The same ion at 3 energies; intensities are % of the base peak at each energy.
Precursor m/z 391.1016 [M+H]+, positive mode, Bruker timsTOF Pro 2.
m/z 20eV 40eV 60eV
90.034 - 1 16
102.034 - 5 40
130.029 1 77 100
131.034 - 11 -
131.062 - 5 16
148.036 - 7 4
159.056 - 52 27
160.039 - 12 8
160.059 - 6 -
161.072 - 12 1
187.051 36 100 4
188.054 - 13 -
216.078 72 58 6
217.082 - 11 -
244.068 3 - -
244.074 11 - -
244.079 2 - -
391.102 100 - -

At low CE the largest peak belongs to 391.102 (C18H14F3N4O3+); by high CE, 130.029 (C8H4NO+) is largest.
FRAGMENTS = 187.051 C10H7N2O2+; 130.029 C8H4NO+
FORMULA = C18H13F3N4O3
SMILES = Cn1nc(C(=O)NCC(=O)Nc2ccc(F)c(F)c2F)c2ccccc2c1=O
